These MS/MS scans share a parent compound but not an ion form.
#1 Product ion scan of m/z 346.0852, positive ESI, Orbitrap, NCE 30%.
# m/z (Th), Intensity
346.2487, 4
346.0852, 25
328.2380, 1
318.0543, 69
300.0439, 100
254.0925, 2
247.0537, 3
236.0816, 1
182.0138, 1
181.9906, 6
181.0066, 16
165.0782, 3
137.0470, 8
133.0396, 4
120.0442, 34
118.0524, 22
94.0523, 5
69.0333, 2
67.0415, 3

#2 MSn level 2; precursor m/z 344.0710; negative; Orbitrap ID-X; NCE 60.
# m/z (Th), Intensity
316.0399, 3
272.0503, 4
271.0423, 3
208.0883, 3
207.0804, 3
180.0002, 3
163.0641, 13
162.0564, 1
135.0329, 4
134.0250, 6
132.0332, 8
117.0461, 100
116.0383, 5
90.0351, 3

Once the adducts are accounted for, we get 345.0779 from 346.0852 as [M+H]+, 345.0783 from 344.0710 as [M-H]-.
Based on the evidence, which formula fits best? C16H15N3O4S
MS2 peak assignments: from the [M-H]- precursor, 163.0641 C9H9NO2-; 135.0329 C7H5NO2-; 134.0250 C7H4NO2-; 117.0461 C7H5N2-; 116.0383 C7H4N2-
Connectivity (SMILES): CCOC(=O)c1ccc(NS(=O)(=O)c2c[nH]c3ncccc23)cc1
